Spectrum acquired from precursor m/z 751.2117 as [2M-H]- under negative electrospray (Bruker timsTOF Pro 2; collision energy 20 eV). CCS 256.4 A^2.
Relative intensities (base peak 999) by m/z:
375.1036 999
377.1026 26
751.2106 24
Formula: C18H20N2O5S
